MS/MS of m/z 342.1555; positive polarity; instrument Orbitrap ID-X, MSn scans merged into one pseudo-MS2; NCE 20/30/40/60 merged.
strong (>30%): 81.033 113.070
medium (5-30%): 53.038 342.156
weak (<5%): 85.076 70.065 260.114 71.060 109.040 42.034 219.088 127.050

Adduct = [M+H]+
Formula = C17H19N5O3
Precursor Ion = C17H20N5O3+
Fragments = 113.070 C5H9N2O+, 85.076 C4H9N2+, 81.033 C5H5O+, 70.065 C4H8N+, 53.038 C4H5+
Groups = amide, tertiary amine, piperazine, furan, pyrazole
Smiles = c1ccc(CN2CCN(C(=O)c3cc(-c4ccn(C)n4)on3)CC2)o1
